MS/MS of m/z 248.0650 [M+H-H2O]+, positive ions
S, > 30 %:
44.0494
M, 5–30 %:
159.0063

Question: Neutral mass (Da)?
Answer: 265.0685
Question: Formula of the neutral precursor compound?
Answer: C12H12FN3OS
Question: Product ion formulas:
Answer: 44.0494 C2H6N+
Question: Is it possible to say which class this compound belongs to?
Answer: Azoles / Thiazoles
Question: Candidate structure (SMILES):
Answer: NCCNC(=O)c1ncsc1-c1cccc(F)c1
Question: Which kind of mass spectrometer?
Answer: Orbitrap ID-X
Question: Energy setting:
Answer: NCE 60%
